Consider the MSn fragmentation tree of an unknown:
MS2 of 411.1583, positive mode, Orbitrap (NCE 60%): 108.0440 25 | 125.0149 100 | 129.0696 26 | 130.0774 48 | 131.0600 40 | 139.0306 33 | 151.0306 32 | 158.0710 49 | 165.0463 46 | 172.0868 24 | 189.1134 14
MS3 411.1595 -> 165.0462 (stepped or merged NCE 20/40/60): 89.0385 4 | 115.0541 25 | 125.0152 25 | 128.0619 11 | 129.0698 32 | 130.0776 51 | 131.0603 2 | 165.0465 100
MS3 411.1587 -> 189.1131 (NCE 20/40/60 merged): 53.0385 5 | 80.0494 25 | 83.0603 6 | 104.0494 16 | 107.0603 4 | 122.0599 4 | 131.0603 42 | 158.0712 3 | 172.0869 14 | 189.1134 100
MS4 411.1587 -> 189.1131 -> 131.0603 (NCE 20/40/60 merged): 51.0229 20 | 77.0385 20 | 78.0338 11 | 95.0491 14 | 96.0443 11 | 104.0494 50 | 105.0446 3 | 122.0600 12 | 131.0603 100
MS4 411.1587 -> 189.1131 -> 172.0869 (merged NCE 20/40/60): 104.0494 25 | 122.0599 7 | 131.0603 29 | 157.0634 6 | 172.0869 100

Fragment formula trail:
C22H24ClN4O2+ -(C12H14N4O2)-> C10H10Cl+
C22H24ClN4O2+ -(C12H11ClO2)-> C10H13N4+ -(C2H6N2)-> C8H7N2+
C22H24ClN4O2+ -(C12H11ClO2)-> C10H13N4+ -(H3N)-> C10H10N3+
- Ionized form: [M+H]+
- Molecular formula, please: C22H23ClN4O2
- Translate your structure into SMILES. Cc1nccn1-c1ncccc1CNC(=O)C1(c2ccccc2Cl)CCOCC1
